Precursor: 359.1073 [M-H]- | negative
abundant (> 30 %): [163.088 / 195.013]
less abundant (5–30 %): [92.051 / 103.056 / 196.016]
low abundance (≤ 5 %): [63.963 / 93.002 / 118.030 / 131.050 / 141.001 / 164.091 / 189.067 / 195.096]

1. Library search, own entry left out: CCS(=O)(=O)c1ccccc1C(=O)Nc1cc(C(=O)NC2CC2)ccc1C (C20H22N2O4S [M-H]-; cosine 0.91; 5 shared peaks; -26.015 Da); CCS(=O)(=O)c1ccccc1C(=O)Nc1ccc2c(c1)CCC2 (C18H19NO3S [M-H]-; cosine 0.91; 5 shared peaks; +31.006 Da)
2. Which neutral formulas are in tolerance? C18H20N2O4S (+0.6 ppm), C17H22ClFO5 (+1.7 ppm), C23H17FO3 (-4.4 ppm); 105 CHNOPSFCl formulas within 10 ppm
3. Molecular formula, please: C18H20N2O4S
4. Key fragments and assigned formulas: 195.013 C9H7O3S-; 163.088 C9H11N2O-; 92.051 C6H6N-
5. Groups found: amide; sulfone; benzene ring
6. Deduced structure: CCNC(=O)c1cccc(NC(=O)c2ccccc2S(=O)(=O)CC)c1
7. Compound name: 3-[2-(ethanesulfonyl)benzamido]-N-ethylbenzamide
8. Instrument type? Bruker timsTOF Pro 2
9. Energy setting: stepped 20/40/60 eV
10. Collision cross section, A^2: 188.1
